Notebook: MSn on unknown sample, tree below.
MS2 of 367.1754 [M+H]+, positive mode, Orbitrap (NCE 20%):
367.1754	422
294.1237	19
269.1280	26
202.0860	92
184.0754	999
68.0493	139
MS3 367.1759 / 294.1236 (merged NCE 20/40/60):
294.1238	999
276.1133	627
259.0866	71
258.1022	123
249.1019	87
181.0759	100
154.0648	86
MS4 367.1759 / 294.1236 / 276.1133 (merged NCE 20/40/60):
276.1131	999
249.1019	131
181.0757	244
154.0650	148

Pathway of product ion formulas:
C20H23N4O3+, minus C3H7NO gives C17H16N3O2+, minus H2O gives C17H14N3O+
Formula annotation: C20H22N4O3. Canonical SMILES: CCc1nnc(C2CC(O)CN2C(=O)c2cc3ccc(C)cc3nc2C)o1. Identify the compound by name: (3R,5R)-1-(2,7-dimethylquinoline-3-carbonyl)-5-(5-ethyl-1,3,4-oxadiazol-2-yl)pyrrolidin-3-ol.
